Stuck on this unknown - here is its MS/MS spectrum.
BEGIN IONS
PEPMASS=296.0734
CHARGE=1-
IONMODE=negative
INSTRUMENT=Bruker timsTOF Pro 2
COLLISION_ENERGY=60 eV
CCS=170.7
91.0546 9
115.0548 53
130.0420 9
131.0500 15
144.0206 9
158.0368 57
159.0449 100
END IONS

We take [M-H]-, so the intact neutral weighs 296.0734 + 1.0073 = 297.0807 Da.
Formula: C17H12FNO3, +1.9 ppm, RDBE 12 (one of 43 candidates at 10 ppm).
Can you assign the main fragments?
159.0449 C10H7O2-, loss of C7H4FNO
158.0368 C10H6O2-, loss of C7H5FNO
144.0206 C9H4O2-, loss of C8H7FNO
131.0500 C9H7O-, loss of C8H4FNO2
130.0420 C9H6O-, loss of C8H5FNO2
115.0548 C9H7-, loss of C8H4FNO3
Fragments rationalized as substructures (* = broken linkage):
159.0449 *c1cc(=O)c2cc(C)ccc2o1
158.0368 *c1cc(=O)c2cc(C)ccc2o1
144.0206 *c1ccc2oc(*)cc(=O)c2c1
It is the C17H12FNO3 compound drawn as c1cc(C)cc2c(=O)cc(C(=O)Nc3ccc(F)cc3)oc12.
